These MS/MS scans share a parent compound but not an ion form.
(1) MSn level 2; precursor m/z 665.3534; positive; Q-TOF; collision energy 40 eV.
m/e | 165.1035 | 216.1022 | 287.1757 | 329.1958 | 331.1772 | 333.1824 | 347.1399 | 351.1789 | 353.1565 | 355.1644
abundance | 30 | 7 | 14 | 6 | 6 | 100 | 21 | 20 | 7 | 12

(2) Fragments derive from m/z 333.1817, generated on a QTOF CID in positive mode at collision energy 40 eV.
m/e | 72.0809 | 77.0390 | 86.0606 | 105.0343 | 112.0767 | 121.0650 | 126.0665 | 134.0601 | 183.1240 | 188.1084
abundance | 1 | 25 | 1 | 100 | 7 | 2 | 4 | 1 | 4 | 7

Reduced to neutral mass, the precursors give 332.1731 from 665.3534 as [2M+H]+; 332.1744 from 333.1817 as [M+H]+.
1. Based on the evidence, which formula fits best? C18H24N2O4
2. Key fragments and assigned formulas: from the [M+H]+ precursor, 188.1084 C12H14NO+, 126.0665 C7H10O2+, 112.0767 C6H10NO+, 105.0343 C7H5O+, 77.0390 C6H5+
3. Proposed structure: CC(C)C(NC(=O)C1CCN(C(=O)c2ccccc2)CC1)C(=O)O
4. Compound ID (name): (2R)-2-[(1-benzoylpiperidin-4-yl)formamido]-3-methylbutanoic acid
